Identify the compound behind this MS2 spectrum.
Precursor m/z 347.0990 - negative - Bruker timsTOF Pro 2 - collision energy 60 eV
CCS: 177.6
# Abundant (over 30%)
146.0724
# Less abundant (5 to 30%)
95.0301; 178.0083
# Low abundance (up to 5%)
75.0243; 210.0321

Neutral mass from [M-H]-: 347.0990 + 1.0073 = 348.1063 Da.
Of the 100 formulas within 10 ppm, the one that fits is C16H17FN4O2S (+1.9 ppm, RDBE 10).
Fragment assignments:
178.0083 C7H4N3OS-, loss of C9H12FNO
146.0724 C8H8N3-, loss of C8H8FNO2S
95.0301 C6H4F-, loss of C10H12N4O2S
75.0243 C6H3-, loss of C10H13FN4O2S
Hence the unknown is Cc1nn(C)c2ncc(S(=O)(=O)NC(C)c3cccc(F)c3)cc12, corresponding to C16H17FN4O2S.
Some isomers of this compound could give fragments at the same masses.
